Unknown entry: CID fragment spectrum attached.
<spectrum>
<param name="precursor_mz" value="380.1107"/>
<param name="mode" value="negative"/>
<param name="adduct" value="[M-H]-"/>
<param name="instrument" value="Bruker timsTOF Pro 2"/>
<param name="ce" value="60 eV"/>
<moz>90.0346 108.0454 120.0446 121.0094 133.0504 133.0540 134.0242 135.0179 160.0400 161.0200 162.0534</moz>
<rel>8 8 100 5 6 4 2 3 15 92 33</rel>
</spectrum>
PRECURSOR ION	C19H17F3NO4-
FRAGMENTS	160.0400 C9H6NO2-; 121.0094 C7H2FO-; 120.0446 C7H6NO-; 108.0454 C6H6NO-; 90.0346 C6H4N-
FORMULA	C19H18F3NO4
RDBE	10
GROUPS	lactam, alcohol, benzene ring, trifluoromethyl
SMILES	O=C1CCc2ccc(OCC(O)COc3ccccc3C(F)(F)F)cc2N1
